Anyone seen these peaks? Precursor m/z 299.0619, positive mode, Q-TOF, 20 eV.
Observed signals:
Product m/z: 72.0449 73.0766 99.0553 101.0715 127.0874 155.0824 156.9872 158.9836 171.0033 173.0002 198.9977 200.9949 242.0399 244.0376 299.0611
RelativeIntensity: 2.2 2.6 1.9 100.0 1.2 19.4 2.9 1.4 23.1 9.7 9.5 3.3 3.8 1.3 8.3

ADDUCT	[M+H]+
FORMULA	C13H15ClN2O2S
PRECURSOR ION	C13H16ClN2O2S+
SMILES	O=C1CN(C(=O)CCSc2ccccc2Cl)CCN1
NAME	4-{3-[(2-chlorophenyl)sulfanyl]propanoyl}piperazin-2-one
